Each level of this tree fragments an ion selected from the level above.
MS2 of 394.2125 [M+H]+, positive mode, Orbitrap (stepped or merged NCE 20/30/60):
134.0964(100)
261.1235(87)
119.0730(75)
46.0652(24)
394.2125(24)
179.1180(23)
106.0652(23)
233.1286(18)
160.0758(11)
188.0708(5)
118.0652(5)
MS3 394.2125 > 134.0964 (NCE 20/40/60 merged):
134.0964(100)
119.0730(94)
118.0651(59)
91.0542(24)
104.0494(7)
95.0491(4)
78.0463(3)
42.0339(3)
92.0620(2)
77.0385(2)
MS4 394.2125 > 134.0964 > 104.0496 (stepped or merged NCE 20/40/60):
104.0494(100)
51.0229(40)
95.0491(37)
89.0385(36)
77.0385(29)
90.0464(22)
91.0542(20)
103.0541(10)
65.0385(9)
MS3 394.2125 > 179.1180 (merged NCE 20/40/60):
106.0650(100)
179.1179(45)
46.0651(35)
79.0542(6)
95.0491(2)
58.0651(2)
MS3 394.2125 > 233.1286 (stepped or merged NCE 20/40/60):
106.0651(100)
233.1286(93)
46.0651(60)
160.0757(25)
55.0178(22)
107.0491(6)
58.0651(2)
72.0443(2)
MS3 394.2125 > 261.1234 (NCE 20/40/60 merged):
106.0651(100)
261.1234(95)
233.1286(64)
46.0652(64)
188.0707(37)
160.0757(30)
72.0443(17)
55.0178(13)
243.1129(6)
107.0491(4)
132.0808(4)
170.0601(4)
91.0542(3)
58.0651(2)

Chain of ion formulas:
C23H28N3O3+ -(C14H16N2O3)-> C9H12N+ -(C2H6)-> C7H6N+
C23H28N3O3+ -(C13H13NO2)-> C10H15N2O+
C23H28N3O3+ -(C10H11NO)-> C13H17N2O2+
C23H28N3O3+ -(C9H11N)-> C14H17N2O3+
Top-ranked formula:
C23H27N3O3
Any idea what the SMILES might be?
C1(C(=O)Nc2ccc(CC(=O)N(C)C)cc2)CC(=O)N(c2ccccc2CC)C1
Best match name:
N-{4-[(dimethylcarbamoyl)methyl]phenyl}-1-(2-ethylphenyl)-5-oxopyrrolidine-3-carboxamide
